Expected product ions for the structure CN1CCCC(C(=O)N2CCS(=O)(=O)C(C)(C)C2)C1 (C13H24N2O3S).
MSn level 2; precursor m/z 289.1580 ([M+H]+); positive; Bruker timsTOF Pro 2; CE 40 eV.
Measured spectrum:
Strong (above 30% of base peak): 98.097 [C6H12N+]
Medium (5-30%): 70.065 [C4H8N+] 126.092 [C7H12NO+] 289.157 [C13H25N2O3S+]
Weak (below 5%): 96.081 [C6H10N+]
CCS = 166.8
